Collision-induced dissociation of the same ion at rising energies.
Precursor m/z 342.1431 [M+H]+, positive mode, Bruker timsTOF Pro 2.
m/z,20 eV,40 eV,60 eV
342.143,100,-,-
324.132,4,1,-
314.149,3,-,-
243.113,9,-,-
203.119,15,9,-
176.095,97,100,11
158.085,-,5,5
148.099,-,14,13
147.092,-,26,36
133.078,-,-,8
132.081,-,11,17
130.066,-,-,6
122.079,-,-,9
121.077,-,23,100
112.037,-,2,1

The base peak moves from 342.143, C16H19F3N3O2+, at the lowest energy to 121.077, C7H9N2+, at the highest.
Major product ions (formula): 148.099 C9H12N2+; 147.092 C9H11N2+; 121.077 C7H9N2+
Molecular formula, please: C16H18F3N3O2
Output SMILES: O=C1CCCc2cc(NC3CCN(CC(F)(F)F)C3=O)ccc2N1
